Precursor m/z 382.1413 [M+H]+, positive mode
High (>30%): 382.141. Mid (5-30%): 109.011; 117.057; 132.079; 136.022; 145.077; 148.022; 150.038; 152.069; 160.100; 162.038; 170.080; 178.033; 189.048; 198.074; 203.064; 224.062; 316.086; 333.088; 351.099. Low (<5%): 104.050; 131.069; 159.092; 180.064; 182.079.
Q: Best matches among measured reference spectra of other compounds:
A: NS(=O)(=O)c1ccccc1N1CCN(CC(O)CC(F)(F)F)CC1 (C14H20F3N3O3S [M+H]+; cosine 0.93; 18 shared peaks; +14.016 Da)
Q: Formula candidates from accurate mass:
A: C15H22F3N3O3S (+1.6 ppm), C21H23N3S2 (+1.8 ppm), C19H20N5O2P (-3.8 ppm), C15H25F2N3O2S2 (-4.2 ppm); 111 CHNOPSFCl formulas within 10 ppm
Q: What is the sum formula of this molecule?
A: C15H22F3N3O3S
Q: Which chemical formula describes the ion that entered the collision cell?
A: C15H23F3N3O3S+
Q: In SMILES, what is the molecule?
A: CNS(=O)(=O)c1ccccc1N1CCN(CC(O)CC(F)(F)F)CC1
Q: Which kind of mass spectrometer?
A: Bruker timsTOF Pro 2
Q: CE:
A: 20/40/60 eV combined
Q: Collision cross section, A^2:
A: 178.6
